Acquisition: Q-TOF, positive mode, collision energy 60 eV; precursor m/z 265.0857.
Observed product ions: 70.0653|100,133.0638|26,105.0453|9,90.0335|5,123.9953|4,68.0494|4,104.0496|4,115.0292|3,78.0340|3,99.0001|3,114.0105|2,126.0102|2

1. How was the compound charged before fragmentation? [M+H]+
2. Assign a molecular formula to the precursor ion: C12H14ClN4O+
3. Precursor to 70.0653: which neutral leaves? C8H6ClN3O
4. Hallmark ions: 70.0653 = pyrrolinium (proline/pyrrolidine immonium)
5. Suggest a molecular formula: C12H13ClN4O
6. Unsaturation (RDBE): 8
7. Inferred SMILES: O=C(Nc1n[nH]c2c(Cl)cccc12)C1CCCN1
8. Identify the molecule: N-(7-chloro-1H-indazol-3-yl)pyrrolidine-2-carboxamide
